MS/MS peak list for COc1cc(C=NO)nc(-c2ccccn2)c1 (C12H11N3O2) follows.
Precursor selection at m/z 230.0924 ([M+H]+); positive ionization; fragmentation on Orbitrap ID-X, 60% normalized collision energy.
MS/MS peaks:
155.060; 1.00 <C10H7N2+> | 186.079; 0.75 <C11H10N2O+> | 157.076; 0.68 <C10H9N2+> | 118.065; 0.55 | 130.065; 0.53 | 212.082; 0.45 <C12H10N3O+> | 185.071; 0.42 <C11H9N2O+> | 169.063; 0.42 <C10H7N3+>
